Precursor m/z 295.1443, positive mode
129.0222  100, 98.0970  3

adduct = [M+H]+
formula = C13H19ClN6
precursor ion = C13H20ClN6+
fragments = 129.0222 C5H6ClN2+
groups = tertiary amine; piperidine; pyrazole; aryl chloride
smiles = Cn1ncc(Cl)c1CN1CCC(Cn2cncn2)CC1
name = 1-[(4-chloro-1-methyl-1H-pyrazol-5-yl)methyl]-4-[(1H-1,2,4-triazol-1-yl)methyl]piperidine
instrument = Bruker timsTOF Pro 2
collision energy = 40 eV
ccs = 167.1
